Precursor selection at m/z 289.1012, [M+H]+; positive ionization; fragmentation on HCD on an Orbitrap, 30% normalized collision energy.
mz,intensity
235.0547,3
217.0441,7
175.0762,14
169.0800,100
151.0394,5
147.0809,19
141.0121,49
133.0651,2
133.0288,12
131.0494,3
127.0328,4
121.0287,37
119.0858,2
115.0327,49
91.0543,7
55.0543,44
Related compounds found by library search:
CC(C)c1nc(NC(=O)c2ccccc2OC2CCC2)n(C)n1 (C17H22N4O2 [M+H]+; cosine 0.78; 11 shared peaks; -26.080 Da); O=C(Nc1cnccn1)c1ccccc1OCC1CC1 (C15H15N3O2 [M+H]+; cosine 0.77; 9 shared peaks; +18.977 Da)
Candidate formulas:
C10H19F2O5P (+0.4 ppm), C15H16N2O2S (+2.3 ppm), C10H11F3N6O (-2.5 ppm), C12H14F6O (-3.3 ppm), C13H18FO4P (+4.3 ppm); 22 CHNOPSFCl formulas within 5 ppm
Determine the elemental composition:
C15H16N2O2S
Resolved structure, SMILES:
Cc1cnc(NC(=O)c2ccccc2OCC2CC2)s1
